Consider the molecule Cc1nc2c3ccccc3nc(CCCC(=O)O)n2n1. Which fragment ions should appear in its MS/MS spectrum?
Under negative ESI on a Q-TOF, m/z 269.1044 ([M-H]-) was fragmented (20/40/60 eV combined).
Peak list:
142.042   44%
154.052   8%
156.057   20%
173.082   3%
197.083   100%
269.104   22%
